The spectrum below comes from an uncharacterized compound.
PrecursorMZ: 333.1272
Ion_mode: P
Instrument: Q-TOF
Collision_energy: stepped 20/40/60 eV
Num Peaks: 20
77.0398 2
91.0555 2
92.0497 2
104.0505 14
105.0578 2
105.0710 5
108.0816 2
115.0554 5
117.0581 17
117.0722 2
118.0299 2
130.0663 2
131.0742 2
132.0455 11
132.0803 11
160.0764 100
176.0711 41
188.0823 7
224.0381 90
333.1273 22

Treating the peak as [M+H-H2O]+ leaves a neutral of 333.1272 + 17.0033 = 350.1305 Da.
Q: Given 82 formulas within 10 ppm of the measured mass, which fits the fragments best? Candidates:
C15H16F2N6O2 +0.6 ppm, 100%
C16H20FN4O2P -0.9 ppm, 100%
C17H22N2O4S +1.3 ppm, 100%
C14H23FN2O5S -2.0 ppm, 100%
C14H20F2N2O6 +4.4 ppm, 100%
Fragment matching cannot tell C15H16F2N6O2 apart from C17H22N2O4S; the correct formula is C17H22N2O4S (+1.3 ppm, RDBE 8).
Annotated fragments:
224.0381 C10H10NO3S+, loss of C7H11N
160.0764 C10H10NO+, loss of C7H11NO2S
132.0803 C9H10N+, loss of C8H11NO3S
132.0455 C8H6NO+, loss of C9H15NO2S
117.0581 C8H7N+, loss of C9H14NO3S
115.0554 C9H7+, loss of C8H14N2O3S
104.0505 C7H6N+, loss of C10H15NO3S
Substructure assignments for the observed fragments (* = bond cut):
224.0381 *S(=O)(=O)c1ccc(N2CCCC2=O)cc1
160.0764 *c1ccc(N2CCCC2=O)cc1
Hence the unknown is O=C1CCCN1c1ccc(S(=O)(=O)N2CCC(O)(C3CC3)C2)cc1, corresponding to C17H22N2O4S.
